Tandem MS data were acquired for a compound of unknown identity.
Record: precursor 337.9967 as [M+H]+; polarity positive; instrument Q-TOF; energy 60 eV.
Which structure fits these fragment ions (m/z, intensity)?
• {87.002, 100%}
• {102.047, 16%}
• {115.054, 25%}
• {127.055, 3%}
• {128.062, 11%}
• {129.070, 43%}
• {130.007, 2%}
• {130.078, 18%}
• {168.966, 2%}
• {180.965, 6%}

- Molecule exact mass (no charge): 336.9884
- Looking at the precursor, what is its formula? C13H13BrN3OS+
- Which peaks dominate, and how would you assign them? 130.078 C10H10+, 129.070 C10H9+, 87.002 C2H3N2S+
- The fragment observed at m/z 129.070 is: C10H9+
- To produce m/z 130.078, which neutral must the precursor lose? C3H3BrN3OS
- Write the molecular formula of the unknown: C13H12BrN3OS
- Ring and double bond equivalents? 9
- Notes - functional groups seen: amide, benzene ring, aryl bromide
- Deduced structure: O=C(NC1(c2cccc(Br)c2)CCC1)c1cnns1
